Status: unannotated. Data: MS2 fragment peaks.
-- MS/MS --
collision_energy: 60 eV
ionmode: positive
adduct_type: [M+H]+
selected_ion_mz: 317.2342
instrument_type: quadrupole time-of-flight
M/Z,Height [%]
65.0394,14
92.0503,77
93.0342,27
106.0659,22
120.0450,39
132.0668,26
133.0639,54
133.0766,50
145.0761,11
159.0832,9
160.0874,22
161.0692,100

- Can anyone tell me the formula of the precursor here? C18H29N4O+
- Exercise: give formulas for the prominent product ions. 160.0874 C9H10N3+; 133.0766 C8H9N2+; 132.0668 C8H8N2+
- Mass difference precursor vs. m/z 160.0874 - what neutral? C9H19NO
- Formula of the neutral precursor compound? C18H28N4O
- Propose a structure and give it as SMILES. Cc1ncc(C(=O)NCCN2CCCC(C)(C)C2)c(C2CC2)n1
